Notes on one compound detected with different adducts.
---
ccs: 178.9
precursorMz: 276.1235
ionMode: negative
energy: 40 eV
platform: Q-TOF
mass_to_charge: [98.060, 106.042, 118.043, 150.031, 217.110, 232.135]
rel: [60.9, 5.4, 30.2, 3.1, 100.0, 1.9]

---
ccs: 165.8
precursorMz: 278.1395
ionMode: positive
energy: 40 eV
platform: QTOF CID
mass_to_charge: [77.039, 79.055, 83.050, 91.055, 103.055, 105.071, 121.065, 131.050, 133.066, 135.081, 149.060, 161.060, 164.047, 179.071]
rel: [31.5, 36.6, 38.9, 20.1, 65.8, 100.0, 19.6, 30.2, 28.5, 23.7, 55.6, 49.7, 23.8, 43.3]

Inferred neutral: 277.1308 from 276.1235 as [M-H]-; 277.1322 from 278.1395 as [M+H]+
{"formula": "C15H19NO4", "fragments": "from the [M+H]+ precursor, 179.071 C10H11O3+; 161.060 C10H9O2+; 149.060 C9H9O2+; 105.071 C8H9+; 103.055 C8H7+", "smiles": "COc1cc(C(=O)O)ccc1CCNC(=O)C1(C)CC1"}
